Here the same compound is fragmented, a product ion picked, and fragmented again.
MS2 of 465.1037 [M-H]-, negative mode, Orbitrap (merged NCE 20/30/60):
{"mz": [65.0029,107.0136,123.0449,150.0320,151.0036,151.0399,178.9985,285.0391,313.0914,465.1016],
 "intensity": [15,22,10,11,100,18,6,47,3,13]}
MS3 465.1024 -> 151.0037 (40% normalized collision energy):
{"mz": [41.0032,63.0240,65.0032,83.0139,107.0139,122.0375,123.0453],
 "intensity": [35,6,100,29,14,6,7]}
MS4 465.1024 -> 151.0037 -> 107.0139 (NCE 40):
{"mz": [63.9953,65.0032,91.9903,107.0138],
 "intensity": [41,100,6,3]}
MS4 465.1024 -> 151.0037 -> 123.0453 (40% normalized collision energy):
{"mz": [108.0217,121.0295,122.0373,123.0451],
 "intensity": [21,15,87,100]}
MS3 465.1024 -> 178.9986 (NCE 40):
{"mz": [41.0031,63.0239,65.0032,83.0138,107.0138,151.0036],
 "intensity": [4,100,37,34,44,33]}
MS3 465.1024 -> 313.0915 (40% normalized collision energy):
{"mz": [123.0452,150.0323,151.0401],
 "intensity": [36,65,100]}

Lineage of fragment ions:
C21H21O12- -(C14H18O8)-> C7H3O4- -(CO2)-> C6H3O2-
C21H21O12- -(C13H18O7)-> C8H3O5-
C21H21O12- -(C7H4O4)-> C14H17O8-
- Give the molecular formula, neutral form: C21H22O12
- Biosynthetic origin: Shikimates and Phenylpropanoids; Flavonoids
- Structural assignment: OC1C(OC2C(=O)c3c(O)cc(O)cc3OC2c2ccc(O)c(O)c2)OC(CO)C(O)C1O
- Proposed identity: Taxifolin-3-glucoside
